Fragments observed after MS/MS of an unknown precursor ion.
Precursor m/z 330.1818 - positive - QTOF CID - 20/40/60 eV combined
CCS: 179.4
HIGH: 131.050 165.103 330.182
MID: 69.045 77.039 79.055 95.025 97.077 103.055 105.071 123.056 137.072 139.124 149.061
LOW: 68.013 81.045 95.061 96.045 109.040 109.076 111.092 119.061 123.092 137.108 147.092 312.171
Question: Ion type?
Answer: [M+H]+
Question: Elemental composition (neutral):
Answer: C18H23N3O3
Question: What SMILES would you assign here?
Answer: CCn1cc(C(=O)NCCc2ccc(C(=O)O)cc2)c(C(C)C)n1
